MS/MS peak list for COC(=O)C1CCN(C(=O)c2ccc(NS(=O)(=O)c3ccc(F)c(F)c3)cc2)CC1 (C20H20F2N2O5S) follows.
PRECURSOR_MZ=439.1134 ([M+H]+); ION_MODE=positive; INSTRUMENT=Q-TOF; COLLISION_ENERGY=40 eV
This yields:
strong (>30%): 296.019
medium (5-30%): 119.037 144.103 298.016
